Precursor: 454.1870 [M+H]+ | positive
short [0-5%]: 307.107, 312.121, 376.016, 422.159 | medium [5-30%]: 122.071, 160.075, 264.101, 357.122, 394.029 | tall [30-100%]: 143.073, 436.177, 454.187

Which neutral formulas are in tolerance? C26H23N5O3 (-0.8 ppm), C23H29F2NO4S (+2.6 ppm), C15H25F2N7O7 (+3.0 ppm), C17H32ClN5O5S (-3.4 ppm), C17H29ClF5N3O3 (-4.5 ppm); 94 CHNOPSFCl formulas within 5 ppm. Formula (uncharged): C26H23N5O3. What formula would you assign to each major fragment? 436.177 C26H22N5O2+, 160.075 C10H10NO+, 143.073 C10H9N+. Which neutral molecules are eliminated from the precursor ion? H2O (water) to 436.177. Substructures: amide, methoxy, benzene ring, pyridine, pyrazole, pyrimidine. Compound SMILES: COc1ccc(NC(=O)c2cc(C)nc3cc(C)nn23)cc1OCc1ccc2ccccc2n1. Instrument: Orbitrap ID-X. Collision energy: NCE 20%.
